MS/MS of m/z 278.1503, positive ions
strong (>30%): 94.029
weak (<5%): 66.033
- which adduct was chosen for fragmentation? [M+H]+
- Candidate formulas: C14H19N3O3 (+1.4 ppm), C11H20FN3O4 (-2.7 ppm), C13H24ClNO3 (-5.2 ppm), C9H19F4N3O2 (+6.1 ppm), C14H19F4N (-8.4 ppm); 11 CHNOPSFCl formulas within 10 ppm
- Neutral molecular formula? C14H19N3O3
- Which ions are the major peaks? 94.029 C5H4NO+, 66.033 C4H4N+
- Anyone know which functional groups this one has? amide; lactam
- Top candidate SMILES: O=C1CCC(NC(=O)c2cc[nH]c2)C(C2CCCO2)N1
- MS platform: Bruker timsTOF Pro 2
- Energy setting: 40 eV
- Collision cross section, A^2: 165.7
